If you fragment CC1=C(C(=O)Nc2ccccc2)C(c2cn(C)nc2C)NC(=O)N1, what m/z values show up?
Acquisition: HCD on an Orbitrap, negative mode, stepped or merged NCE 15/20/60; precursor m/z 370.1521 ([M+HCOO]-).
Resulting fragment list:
41.9980	223	CNO-
44.9976	35
92.0500	146	C6H6N-
109.0402	47	C5H5N2O-
121.0767	36
240.1141	177
281.1396	359	C16H17N4O-
324.1454	999	C17H18N5O2-
